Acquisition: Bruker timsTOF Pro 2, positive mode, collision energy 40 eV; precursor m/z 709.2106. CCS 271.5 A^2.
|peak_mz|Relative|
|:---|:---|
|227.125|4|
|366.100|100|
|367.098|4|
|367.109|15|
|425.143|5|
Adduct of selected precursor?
[2M+Na]+
Elemental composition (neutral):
C16H17N5O2S
